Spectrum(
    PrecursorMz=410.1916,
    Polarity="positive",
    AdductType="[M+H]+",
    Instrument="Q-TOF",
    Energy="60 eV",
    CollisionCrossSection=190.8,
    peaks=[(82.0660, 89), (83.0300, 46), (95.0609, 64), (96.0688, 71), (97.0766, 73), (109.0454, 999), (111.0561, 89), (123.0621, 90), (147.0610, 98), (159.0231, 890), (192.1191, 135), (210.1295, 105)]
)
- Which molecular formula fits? C20H28FN3O3S
- Write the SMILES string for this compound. Cc1nn(C(C)C)c(C)c1S(=O)(=O)N1CCC(CO)(Cc2ccc(F)cc2)C1
